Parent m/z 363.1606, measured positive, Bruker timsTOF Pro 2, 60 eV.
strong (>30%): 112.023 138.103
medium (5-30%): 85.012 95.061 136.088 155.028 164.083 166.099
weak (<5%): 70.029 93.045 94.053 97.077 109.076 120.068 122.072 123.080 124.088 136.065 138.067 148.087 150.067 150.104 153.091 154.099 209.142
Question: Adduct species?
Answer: [M+H]+
Question: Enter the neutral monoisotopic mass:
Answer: 362.1525
Question: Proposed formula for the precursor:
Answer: C16H23N6O2S+
Question: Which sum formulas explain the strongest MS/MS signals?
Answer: 138.103 C7H12N3+, 136.088 C7H10N3+, 112.023 C5H6NS+
Question: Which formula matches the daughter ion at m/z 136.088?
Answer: C7H10N3+
Question: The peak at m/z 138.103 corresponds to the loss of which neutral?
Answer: C9H11N3O2S
Question: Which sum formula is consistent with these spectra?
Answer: C16H22N6O2S
Question: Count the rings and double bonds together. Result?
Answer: 9
Question: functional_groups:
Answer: aniline nitrogen, urea, morpholine, thiazole, pyrimidine
Question: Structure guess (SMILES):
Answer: CN(C)c1nccc(C2CN(C(=O)NCCc3cscn3)CCO2)n1
